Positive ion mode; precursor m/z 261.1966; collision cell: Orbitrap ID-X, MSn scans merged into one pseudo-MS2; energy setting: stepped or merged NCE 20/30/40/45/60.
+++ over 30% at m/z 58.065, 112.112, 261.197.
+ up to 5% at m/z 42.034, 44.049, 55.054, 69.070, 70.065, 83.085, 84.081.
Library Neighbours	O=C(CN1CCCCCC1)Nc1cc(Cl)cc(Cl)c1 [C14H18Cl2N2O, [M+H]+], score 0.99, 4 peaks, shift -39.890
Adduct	[M+H]+
Formula	C16H24N2O
Groups	amide, tertiary amine, benzene ring
Name	Pincainide
Smiles	Cc1cccc(C)c1NC(=O)CN1CCCCCC1
